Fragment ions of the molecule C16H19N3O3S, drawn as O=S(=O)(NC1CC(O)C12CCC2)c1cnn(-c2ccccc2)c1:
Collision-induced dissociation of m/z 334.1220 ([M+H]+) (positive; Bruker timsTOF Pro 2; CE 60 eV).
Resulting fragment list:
77.0400	51
89.0393	32
90.0472	23
91.0434	9
91.0554	30
104.0502	42
115.0554	72
116.0499	35
117.0581	82
118.0557	39
118.0662	26
128.0507	5
142.0528	12
143.0611	79
144.0687	100
145.0764	80
Collision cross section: 184.5
